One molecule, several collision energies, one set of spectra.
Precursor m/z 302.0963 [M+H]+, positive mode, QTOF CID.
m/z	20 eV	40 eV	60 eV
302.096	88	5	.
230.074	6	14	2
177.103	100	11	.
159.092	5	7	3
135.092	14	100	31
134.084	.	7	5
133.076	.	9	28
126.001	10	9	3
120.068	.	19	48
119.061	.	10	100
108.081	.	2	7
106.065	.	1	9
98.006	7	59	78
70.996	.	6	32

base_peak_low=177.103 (C10H13N2O+); base_peak_high=119.061 (C7H7N2+)
FRAGMENTS	230.074 C12H12N3S+, 177.103 C10H13N2O+, 135.092 C8H11N2+, 133.076 C8H9N2+, 120.068 C7H8N2+, 119.061 C7H7N2+, 98.006 C4H4NS+
FORMULA	C15H15N3O2S
SMILES	C(C(=O)N1CCC(=O)N(C)c2ccccc21)c1cscn1
